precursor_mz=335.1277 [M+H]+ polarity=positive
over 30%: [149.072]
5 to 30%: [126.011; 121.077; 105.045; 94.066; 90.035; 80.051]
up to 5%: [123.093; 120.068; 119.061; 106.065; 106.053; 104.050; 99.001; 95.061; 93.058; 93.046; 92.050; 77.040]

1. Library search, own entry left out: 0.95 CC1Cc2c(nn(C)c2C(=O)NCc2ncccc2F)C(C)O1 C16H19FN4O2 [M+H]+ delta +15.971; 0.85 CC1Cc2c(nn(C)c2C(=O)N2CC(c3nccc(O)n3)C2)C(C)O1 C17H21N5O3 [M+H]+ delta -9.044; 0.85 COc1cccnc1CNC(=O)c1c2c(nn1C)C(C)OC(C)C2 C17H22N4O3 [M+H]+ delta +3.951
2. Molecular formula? C16H19ClN4O2
3. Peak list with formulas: 126.011 C6H5ClN+; 105.045 C6H5N2+; 94.066 C6H8N+; 90.035 C6H4N+; 80.051 C5H6N+
4. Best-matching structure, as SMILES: CC1Cc2c(nn(C)c2C(=O)NCc2ncccc2Cl)C(C)O1
5. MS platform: Bruker timsTOF Pro 2
6. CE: 60 eV
7. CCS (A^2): 181.8
